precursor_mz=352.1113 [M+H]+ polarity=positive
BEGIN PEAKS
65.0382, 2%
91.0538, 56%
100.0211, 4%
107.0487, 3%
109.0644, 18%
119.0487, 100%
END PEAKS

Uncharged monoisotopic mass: 351.1041
Possible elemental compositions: C19H17N3O2S (-0.4 ppm), C11H25Cl2FN3O2P (-1.5 ppm), C15H20ClF2NO4 (-2.5 ppm); 43 CHNOPSFCl formulas within 5 ppm
Elemental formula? C19H17N3O2S
Which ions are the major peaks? 119.0487 C8H7O+; 100.0211 C4H6NS+; 91.0538 C7H7+
Rings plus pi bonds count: 13
Resolved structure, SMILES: Cc1ccccc1C(=O)Nc1ccccc1NC(=O)Nc1cccs1
Instrument: Orbitrap ID-X
CE: NCE 60
